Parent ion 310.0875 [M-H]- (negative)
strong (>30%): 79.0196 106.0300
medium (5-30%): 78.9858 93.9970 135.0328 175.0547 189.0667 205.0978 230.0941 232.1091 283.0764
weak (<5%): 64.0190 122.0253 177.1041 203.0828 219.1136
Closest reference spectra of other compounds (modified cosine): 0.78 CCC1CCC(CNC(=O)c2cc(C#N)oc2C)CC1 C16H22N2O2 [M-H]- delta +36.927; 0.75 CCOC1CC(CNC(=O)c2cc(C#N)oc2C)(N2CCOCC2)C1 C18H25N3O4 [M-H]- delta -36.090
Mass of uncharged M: 311.0940
What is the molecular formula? C13H17N3O4S
Note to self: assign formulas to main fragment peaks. 205.0978 C11H13N2O2-; 106.0300 C6H4NO-; 79.0196 C5H3O-
SMILES: Cc1oc(C#N)cc1C(=O)NCC1CCN(S(C)(=O)=O)C1
Instrument: Bruker timsTOF Pro 2
Energy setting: 40 eV
CCS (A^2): 169.5
